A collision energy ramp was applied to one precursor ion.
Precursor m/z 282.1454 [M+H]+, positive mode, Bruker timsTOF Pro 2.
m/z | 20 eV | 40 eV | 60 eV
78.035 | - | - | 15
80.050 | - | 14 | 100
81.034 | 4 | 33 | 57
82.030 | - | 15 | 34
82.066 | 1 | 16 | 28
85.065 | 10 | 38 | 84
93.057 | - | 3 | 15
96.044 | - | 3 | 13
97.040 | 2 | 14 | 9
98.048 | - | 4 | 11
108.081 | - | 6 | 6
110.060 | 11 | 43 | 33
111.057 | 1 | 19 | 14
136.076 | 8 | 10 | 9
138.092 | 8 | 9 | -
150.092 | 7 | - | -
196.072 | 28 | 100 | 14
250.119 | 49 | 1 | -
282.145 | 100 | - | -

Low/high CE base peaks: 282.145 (C13H20N3O4+) / 80.050 (C5H6N+).
Which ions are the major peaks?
250.119 C12H16N3O3+; 196.072 C8H10N3O3+; 111.057 C5H7N2O+; 110.060 C6H8NO+; 98.048 C4H6N2O+; 97.040 C4H5N2O+; 96.044 C5H6NO+; 93.057 C6H7N+
Assigned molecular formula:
C13H19N3O4
Which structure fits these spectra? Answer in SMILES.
COC(C(=O)N1CC(OCc2nnc(C)o2)C1)C1CC1
